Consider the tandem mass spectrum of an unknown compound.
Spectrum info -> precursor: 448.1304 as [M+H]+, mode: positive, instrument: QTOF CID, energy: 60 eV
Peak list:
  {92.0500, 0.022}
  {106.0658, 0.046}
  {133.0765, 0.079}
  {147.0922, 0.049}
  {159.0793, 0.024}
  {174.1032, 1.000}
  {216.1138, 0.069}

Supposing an [M+H]+ ion, M works out to 448.1304 - 1.0073 = 447.1231 Da.
formula_candidates=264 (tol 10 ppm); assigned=C21H23Cl2N5O2; error=+0.5 ppm; rdbe=12
Fragment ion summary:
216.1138 C12H14N3O+, loss of C9H10Cl2N2O
174.1032 C10H12N3+, loss of C11H12Cl2N2O2
Verdict: Cc1cc2nc(C)c(CCC(=O)N(C)CC(=O)Nc3c(Cl)cccc3Cl)c(C)n2n1 (formula C21H23Cl2N5O2).
